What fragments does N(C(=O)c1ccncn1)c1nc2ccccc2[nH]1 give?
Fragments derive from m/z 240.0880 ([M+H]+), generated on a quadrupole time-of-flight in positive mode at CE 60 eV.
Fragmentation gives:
low abundance: 78.0346 133.0410. less abundant: 79.0295 81.0461 92.0504 117.0455. abundant: 90.0347 105.0457 132.0564 160.0515.
Ion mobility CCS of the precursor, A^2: 151.5
